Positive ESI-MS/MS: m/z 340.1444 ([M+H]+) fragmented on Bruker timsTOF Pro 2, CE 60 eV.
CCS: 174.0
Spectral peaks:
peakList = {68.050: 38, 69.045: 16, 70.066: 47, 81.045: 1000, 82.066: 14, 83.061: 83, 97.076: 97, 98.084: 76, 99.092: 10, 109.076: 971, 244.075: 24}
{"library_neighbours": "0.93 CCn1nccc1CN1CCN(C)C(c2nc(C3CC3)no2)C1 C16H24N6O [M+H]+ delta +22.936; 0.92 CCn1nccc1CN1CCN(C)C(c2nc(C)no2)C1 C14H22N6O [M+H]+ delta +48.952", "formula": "C14H21N5O3S", "fragments": "109.076 C6H9N2+; 98.084 C5H10N2+; 97.076 C5H9N2+; 83.061 C4H7N2+; 81.045 C4H5N2+; 70.066 C4H8N+; 68.050 C4H6N+", "groups": "tertiary amine; sulfonamide; piperazine; imidazole", "smiles": "CCn1ccnc1CN1CCN(S(=O)(=O)Cc2ccon2)CC1"}
